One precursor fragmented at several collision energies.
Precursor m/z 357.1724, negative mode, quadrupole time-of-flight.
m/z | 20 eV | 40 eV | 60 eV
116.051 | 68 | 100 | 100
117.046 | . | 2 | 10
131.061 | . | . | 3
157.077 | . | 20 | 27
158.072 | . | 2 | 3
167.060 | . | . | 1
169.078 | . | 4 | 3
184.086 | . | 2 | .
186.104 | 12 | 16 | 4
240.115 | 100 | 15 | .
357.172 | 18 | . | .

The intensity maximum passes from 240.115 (C14H14N3O-) at low energy to 116.051 (C8H6N-) at high energy.
adduct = [M-H]-
fragments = 240.115 C14H14N3O-, 186.104 C11H12N3-, 157.077 C10H9N2-, 116.051 C8H6N-
formula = C22H22N4O
smiles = c1cccc2c1ccn2CCC(=O)N1CCCC1c1nc2ccccc2[nH]1
